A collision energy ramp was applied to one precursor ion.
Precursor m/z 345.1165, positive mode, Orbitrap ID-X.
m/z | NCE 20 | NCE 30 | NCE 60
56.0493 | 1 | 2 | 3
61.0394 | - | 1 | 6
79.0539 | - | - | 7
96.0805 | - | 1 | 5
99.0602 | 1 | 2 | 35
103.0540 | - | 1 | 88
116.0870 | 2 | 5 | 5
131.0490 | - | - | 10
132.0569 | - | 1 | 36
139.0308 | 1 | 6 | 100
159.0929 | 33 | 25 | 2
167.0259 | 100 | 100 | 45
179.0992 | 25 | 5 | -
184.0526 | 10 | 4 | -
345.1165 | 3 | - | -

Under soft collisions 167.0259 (C9H8ClO+) leads; under hard collisions 139.0308 (C8H8Cl+) leads.
{"adduct": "[M+H]+", "fragments": "184.0526 C9H11ClNO+, 179.0992 C7H13F2N2O+, 167.0259 C9H8ClO+, 159.0929 C7H12FN2O+, 139.0308 C8H8Cl+, 103.0540 C8H7+, 99.0602 C6H8F+", "formula": "C16H19ClF2N2O2", "smiles": "O=C(NC1CCC(F)(F)CC1)NC1CCOc2c(Cl)cccc21"}
